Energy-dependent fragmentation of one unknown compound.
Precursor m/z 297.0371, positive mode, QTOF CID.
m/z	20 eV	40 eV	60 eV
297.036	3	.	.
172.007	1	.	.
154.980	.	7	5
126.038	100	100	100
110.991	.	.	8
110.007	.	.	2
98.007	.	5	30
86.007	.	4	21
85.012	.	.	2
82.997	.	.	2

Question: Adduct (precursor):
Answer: [M+H]+
Question: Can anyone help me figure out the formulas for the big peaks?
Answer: 126.038 C6H8NS+, 98.007 C4H4NS+, 86.007 C3H4NS+
Question: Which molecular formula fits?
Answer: C12H12N2O3S2
Question: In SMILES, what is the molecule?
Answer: CC(C)(NC(=O)c1ccc(C(=O)O)s1)c1nccs1
